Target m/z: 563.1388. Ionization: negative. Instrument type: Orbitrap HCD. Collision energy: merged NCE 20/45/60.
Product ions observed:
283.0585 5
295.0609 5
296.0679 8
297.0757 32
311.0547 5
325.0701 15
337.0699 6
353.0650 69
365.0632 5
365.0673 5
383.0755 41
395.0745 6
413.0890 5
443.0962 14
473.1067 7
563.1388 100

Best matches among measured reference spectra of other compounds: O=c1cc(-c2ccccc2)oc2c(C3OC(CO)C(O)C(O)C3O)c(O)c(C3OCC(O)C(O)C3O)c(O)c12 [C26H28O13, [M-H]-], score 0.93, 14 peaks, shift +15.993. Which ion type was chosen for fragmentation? [M-H]-. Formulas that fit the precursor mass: C32H25FN4OS2 (+1.2 ppm), C22H31F6N2O2PS2 (-1.4 ppm), C26H28O14 (-3.2 ppm); 384 CHNOPSFCl formulas within 5 ppm. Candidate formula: C26H28O14. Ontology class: Flavonoids / Flavonoid glycosides. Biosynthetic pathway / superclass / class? Shikimates and Phenylpropanoids; Flavonoids; Flavones. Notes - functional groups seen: phenol; alcohol; benzene ring. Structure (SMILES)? O=c1cc(-c2ccc(O)cc2)oc2c(C3OC(CO)C(O)C(O)C3O)c(O)c(C3OCC(O)C(O)C3O)c(O)c12. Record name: isoschaftoside.
